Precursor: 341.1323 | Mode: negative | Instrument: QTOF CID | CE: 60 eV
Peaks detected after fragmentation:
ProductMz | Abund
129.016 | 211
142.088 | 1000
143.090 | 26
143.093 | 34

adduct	[M-H]-
neutral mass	342.1391
formula	C16H20F2N2O4
groups	carboxylic acid, urea, benzene ring, piperidine, aryl fluoride
smiles	c1(OCCNC(=O)N2CCC(C(=O)O)C(C)C2)ccc(F)cc1F
